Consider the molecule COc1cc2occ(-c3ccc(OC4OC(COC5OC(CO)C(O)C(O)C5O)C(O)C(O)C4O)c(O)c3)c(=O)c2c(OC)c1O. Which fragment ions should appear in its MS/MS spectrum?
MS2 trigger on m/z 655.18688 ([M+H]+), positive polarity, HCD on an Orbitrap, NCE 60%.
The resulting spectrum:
331.08176 358
316.05840 999
315.05071 74
301.03496 305
299.05585 36
298.04792 58
287.05627 28
284.03265 30
273.03969 156
271.06030 23
270.05255 23
245.04426 48
194.02095 31
186.01613 23
168.00553 36
85.02840 23
